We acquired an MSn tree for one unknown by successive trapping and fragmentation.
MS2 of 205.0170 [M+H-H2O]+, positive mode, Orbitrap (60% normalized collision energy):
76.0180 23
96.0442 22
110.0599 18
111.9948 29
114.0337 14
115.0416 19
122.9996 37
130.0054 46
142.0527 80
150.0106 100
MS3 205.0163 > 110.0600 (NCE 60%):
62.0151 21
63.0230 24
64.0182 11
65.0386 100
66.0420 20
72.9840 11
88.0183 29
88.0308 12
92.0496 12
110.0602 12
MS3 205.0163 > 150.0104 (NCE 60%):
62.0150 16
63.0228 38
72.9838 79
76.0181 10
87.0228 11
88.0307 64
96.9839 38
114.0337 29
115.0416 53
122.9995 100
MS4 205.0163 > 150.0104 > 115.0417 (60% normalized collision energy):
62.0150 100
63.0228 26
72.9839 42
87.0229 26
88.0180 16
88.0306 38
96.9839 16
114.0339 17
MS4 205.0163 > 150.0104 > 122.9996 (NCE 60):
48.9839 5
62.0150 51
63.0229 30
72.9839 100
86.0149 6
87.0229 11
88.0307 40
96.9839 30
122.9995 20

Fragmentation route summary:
C10H6ClN2O+ -(C2HNO)-> C8H5ClN+ -(Cl)-> C8H5N+
C10H6ClN2O+ -(C2HNO)-> C8H5ClN+ -(CHN)-> C7H4Cl+
FORMULA: C10H7ClN2O2
SMILES: O=C(O)c1cccn1-c1ncccc1Cl
NAME: 1-(3-chloropyridin-2-yl)-1H-pyrrole-2-carboxylic acid
